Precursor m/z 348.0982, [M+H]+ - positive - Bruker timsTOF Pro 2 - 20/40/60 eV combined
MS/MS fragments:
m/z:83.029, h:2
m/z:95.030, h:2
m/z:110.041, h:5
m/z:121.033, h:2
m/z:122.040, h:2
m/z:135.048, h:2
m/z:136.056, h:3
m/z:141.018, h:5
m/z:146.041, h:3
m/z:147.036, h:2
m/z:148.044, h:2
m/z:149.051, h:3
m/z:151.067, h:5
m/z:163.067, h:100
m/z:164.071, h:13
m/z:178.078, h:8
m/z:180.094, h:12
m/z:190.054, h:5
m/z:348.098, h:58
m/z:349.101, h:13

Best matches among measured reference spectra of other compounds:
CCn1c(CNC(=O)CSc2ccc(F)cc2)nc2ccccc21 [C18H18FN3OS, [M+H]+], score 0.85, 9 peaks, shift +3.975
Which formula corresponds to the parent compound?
C17H15F2N3OS
Assign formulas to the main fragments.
190.054 C10H7FN2O+, 180.094 C9H11FN3+, 149.051 C8H6FN2+
Resolved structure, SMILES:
Cn1c(CNC(=O)CSc2ccc(F)cc2)nc2cc(F)ccc21
